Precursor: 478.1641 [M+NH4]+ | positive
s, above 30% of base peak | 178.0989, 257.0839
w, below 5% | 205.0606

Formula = C22H24N2O7S
Fragments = 257.0839 C12H17O4S+, 178.0989 C11H14O2+
Class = Isoindoles and derivatives / Isoindolines
Smiles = C1(=O)c2c(NC(C)=O)cccc2C(=O)N1C(CS(C)(=O)=O)c1ccc(OC)c(OCC)c1
Name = Apremilast
Instrument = Orbitrap ID-X
Collision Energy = NCE 20
